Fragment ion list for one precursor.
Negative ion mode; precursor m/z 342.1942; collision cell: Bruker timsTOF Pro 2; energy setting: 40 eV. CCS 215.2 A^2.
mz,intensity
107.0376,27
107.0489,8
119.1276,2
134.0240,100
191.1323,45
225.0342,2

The [M-H]- assignment implies a neutral mass of 342.1942 + 1.0073 = 343.2015 Da.
Of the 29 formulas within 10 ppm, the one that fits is C18H25N5O2 (+1.9 ppm, RDBE 9).
What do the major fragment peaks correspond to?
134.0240 C7H4NO2-, loss of C11H20N4
107.0489 C7H7O-, loss of C11H17N5O
The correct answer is 2-[4-(5-ethyl-1H-1,2,4-triazol-3-yl)piperidin-1-yl]-N-(4-methoxyphenyl)acetamide, C18H25N5O2, SMILES CCc1nc(C2CCN(CC(=O)Nc3ccc(OC)cc3)CC2)n[nH]1.
